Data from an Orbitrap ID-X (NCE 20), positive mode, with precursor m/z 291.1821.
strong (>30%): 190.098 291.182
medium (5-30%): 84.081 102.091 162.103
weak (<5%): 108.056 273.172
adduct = [M+H]+
neutral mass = 290.1743
candidate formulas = C15H22N4O2 (+1.9 ppm), C15H30OS2 (+3.5 ppm), C13H27N2O3P (-3.8 ppm), C14H27ClN2O2 (-4.4 ppm), C10H23ClN8 (+4.8 ppm); 7 CHNOPSFCl formulas within 5 ppm
formula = C15H22N4O2
diagnostic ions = 84.081 = tetrahydropyridinium (piperidine type)
groups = amide; alcohol; piperidine; pyrrolidine
smiles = C1CCC(CO)N1C(=O)C1CCN(c2cnccn2)CC1
